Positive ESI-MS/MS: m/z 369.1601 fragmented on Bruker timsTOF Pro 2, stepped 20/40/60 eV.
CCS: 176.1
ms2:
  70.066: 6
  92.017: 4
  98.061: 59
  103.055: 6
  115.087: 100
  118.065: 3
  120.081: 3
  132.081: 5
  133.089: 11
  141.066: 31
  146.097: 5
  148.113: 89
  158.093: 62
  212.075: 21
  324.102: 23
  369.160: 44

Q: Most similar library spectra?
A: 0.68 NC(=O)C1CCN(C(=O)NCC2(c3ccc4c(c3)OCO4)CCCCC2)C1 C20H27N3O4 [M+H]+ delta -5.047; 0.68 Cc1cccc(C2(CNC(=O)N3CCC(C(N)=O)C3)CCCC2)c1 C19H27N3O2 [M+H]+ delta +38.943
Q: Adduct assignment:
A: [M+H]+
Q: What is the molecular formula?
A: C16H24N4O4S
Q: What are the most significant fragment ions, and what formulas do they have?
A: 324.102 C14H18N3O4S+; 212.075 C10H14NO2S+; 158.093 C6H12N3O2+; 141.066 C6H9N2O2+; 115.087 C5H11N2O+; 103.055 C8H7+; 98.061 C5H8NO+; 70.066 C4H8N+
Q: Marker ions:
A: 70.066 = pyrrolinium (proline/pyrrolidine immonium)
Q: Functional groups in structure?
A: lactam, sulfonamide, urea, benzene ring
Q: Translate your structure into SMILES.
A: CC(NC(=O)NCC1CCC(=O)N1)c1ccc(S(=O)(=O)N(C)C)cc1
